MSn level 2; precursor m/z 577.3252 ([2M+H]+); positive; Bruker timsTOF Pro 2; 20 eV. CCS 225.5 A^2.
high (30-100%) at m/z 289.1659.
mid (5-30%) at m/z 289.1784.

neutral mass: 288.1586
formula: C15H20N4O2
